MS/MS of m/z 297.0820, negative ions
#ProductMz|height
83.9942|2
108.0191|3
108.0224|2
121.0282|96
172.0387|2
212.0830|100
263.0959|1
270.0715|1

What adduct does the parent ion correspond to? [M-H]-
MONOISOTOPIC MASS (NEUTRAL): 298.0888
Predicted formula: C15H14N4OS
Annotated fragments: 212.0830 C12H10N3O-, 121.0282 C5H3N3O-, 108.0191 C4H2N3O-
Identify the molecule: N-[3-(2-phenylethyl)-1H-pyrazol-5-yl]-1,3-thiazole-4-carboxamide
Compound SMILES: C(Cc1ccccc1)c1cc(NC(=O)c2cscn2)[nH]n1
Which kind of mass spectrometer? Bruker timsTOF Pro 2
Which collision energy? 40 eV
Collision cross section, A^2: 178.2
